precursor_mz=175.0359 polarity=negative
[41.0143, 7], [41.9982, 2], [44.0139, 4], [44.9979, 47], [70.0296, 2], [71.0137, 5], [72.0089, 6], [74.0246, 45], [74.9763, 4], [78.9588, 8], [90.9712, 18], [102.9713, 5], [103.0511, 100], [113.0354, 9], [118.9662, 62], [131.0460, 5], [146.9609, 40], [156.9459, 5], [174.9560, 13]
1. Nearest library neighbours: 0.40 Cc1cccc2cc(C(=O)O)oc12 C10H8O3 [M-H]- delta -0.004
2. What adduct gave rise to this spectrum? [M-H]-
3. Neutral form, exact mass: 176.0433
4. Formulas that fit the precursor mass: C5H8N2O5 (-0.8 ppm), C8H13ClS (+3.0 ppm), C11H6F2 (-3.3 ppm)
5. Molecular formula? C5H8N2O5
6. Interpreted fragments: 103.0511 C3H7N2O2-; 74.0246 C2H4NO2-; 44.9979 CHO2-
7. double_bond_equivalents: 3
8. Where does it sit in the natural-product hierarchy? Amino acids and Peptides / Small peptides
9. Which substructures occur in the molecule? carboxylic acid, amide, primary amine
10. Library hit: Dencichin
11. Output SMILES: NC(CNC(=O)C(=O)O)C(=O)O
12. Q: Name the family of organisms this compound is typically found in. Fabaceae
13. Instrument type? Orbitrap ID-X, MSn scans merged into one pseudo-MS2
14. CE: merged NCE 15/20/40/60
